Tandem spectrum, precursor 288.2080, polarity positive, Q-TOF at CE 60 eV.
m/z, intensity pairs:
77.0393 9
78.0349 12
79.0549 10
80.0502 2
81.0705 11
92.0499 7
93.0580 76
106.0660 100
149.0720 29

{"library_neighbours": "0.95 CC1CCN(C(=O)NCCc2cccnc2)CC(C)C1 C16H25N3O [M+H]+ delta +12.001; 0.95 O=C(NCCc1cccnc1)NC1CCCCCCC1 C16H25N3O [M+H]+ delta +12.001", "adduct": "[M+H]+", "candidate_formulas": "C14H26FN3O2 (-0.6 ppm), C16H30ClNO (-3.0 ppm), C17H25N3O (+3.3 ppm), C7H23F2N9O (+4.7 ppm), C10H22FN9 (+8.7 ppm); 8 CHNOPSFCl formulas within 10 ppm", "formula": "C17H25N3O", "fragments": "149.0720 C8H9N2O+; 106.0660 C7H8N+; 93.0580 C6H7N+; 92.0499 C6H6N+; 81.0705 C6H9+; 79.0549 C6H7+; 78.0349 C5H4N+; 77.0393 C6H5+", "name": "2-methyl-N-[2-(pyridin-3-yl)ethyl]-octahydro-1H-indole-1-carboxamide", "smiles": "CC1CC2CCCCC2N1C(=O)NCCc1cccnc1"}
